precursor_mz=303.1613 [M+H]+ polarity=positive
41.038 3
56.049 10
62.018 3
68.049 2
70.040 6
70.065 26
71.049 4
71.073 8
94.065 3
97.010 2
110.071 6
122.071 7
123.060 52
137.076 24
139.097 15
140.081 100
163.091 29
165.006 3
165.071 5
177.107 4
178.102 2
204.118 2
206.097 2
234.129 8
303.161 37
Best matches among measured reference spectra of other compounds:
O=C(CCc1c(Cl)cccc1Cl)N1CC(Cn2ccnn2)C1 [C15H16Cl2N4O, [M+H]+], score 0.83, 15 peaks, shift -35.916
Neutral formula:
C16H19FN4O
Which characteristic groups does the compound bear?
amide, benzene ring, aryl fluoride
Connectivity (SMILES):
Cc1cc(CCC(=O)N2CC(Cn3ccnn3)C2)ccc1F
Instrument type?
Orbitrap ID-X
Energy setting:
NCE 30
